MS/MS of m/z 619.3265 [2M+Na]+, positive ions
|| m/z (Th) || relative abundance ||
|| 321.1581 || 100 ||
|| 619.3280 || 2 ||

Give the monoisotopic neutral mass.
298.1681
Molecular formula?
C18H22N2O2
Can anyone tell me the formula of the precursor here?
C36H44N4NaO4+
Give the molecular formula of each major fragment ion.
321.1581 C18H22N2NaO2+
MS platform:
Bruker timsTOF Pro 2
Collision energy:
20 eV
Collision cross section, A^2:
252.9
